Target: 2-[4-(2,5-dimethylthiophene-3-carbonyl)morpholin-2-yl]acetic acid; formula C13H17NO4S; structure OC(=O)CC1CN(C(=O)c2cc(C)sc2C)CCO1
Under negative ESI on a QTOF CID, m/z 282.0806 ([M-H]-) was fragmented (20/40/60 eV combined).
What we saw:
111.0270 298
155.0165 999
198.0585 340
